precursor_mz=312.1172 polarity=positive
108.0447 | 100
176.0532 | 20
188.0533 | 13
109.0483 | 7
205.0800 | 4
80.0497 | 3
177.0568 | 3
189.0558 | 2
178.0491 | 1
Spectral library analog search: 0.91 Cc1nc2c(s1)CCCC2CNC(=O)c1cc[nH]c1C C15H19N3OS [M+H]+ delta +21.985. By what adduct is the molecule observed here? [M+H]+. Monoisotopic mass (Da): 311.1092. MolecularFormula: C17H17N3OS. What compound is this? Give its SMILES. Cc1[nH]ccc1C(=O)NCCc1csc(-c2ccccc2)n1. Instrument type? Bruker timsTOF Pro 2. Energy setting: 40 eV. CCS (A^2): 171.1.
